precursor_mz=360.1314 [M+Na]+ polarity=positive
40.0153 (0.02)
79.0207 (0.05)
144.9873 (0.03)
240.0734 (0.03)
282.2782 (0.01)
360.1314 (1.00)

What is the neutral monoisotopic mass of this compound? 337.1426
Which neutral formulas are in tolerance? C19H19N3O3 (-1.4 ppm), C12H24F4NO3P (-2.4 ppm), C13H25Cl2N5O (-4.3 ppm); 24 CHNOPSFCl formulas within 5 ppm
Which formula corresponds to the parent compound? C19H19N3O3
Fragment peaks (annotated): 240.0734 C11H11N3NaO2+
To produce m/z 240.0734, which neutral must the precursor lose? C8H8O
Which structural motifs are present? amide, benzene ring, furan
What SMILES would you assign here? N(NC(=O)c1c(-c2ccccc2)noc1C)=C(CC)c1ccc(C)o1
Instrument: Orbitrap ID-X
Collision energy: NCE 20%
